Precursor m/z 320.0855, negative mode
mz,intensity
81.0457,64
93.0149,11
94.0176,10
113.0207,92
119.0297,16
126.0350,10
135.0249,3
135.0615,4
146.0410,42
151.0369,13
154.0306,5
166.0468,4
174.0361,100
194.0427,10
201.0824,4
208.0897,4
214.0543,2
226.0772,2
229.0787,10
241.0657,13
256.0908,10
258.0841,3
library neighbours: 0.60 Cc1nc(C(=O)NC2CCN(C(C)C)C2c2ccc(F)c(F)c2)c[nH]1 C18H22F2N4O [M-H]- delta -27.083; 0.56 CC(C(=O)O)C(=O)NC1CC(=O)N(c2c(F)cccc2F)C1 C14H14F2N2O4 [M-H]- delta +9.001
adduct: [M-H]-
neutral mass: 321.0925
candidate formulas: C15H13F2N3O3 (+0.9 ppm), C10H16F5N3OS (-2.0 ppm), C8H16FN9S2 (-8.2 ppm), C17H20ClNOS (-8.2 ppm), C12H17F2N3O3S (-9.6 ppm); 64 CHNOPSFCl formulas within 10 ppm
formula: C15H13F2N3O3
rdbe: 10
smiles: Cn1ncc(C(=O)O)c1C(=O)NC1CC1c1cccc(F)c1F
instrument: Bruker timsTOF Pro 2
collision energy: 40 eV
ccs: 173.8
